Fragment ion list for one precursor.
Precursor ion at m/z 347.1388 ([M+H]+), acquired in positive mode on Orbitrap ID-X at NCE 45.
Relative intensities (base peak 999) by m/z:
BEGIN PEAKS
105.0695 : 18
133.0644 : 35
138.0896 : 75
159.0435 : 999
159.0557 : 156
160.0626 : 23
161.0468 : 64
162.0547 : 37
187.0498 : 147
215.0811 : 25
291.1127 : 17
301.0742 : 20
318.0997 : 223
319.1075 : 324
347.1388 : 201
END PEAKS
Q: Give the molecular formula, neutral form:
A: C21H18N2O3
Q: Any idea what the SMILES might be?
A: CCOc1ccc(NC(=O)c2oc3ccccc3c2C)c2cccnc12
Q: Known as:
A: N-(8-ethoxyquinolin-5-yl)-3-methyl-1-benzofuran-2-carboxamide
